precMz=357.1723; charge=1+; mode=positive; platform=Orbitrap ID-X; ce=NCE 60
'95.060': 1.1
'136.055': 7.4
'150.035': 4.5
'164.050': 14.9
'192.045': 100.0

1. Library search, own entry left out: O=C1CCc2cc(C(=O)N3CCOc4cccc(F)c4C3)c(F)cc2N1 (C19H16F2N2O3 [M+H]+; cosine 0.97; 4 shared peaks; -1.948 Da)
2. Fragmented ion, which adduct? [M+H]+
3. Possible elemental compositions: C19H21FN4O2 (+0.5 ppm), C11H22F6N4O2 (+0.9 ppm), C17H26FN2O3P (-4.2 ppm); 32 CHNOPSFCl formulas within 5 ppm
4. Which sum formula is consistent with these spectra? C19H21FN4O2
5. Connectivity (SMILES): Cn1nccc1C1CCCN(C(=O)c2cc3c(cc2F)NC(=O)CC3)C1
